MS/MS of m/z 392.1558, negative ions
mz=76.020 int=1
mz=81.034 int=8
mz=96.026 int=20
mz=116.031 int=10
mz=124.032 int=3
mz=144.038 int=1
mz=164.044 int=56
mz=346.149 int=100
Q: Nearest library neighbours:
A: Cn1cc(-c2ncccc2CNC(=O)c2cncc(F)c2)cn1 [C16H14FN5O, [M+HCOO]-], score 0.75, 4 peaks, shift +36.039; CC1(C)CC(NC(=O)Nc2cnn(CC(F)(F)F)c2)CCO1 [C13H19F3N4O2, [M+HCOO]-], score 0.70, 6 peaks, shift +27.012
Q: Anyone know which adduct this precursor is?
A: [M+HCOO]-
Q: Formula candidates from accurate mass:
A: C14H20F3N5O2 (+2.0 ppm), C11H21N7O6 (+6.5 ppm), C14H26ClN5OS (+8.5 ppm); 51 CHNOPSFCl formulas within 10 ppm
Q: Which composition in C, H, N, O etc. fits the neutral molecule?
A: C14H20F3N5O2
Q: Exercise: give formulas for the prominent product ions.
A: 346.149 C14H19F3N5O2-, 164.044 C5H5F3N3-, 124.032 C5H3FN3-, 116.031 C5H4F2N-, 81.034 C5H5O-
Q: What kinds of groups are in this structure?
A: amide; urea; pyrrolidine; pyrazole; trifluoromethyl
Q: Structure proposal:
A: CC(C)(NC(=O)Nc1ccn(CC(F)(F)F)n1)C(=O)N1CCCC1
Q: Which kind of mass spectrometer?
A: Bruker timsTOF Pro 2
Q: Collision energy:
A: 20/40/60 eV combined
Q: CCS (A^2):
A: 193.0
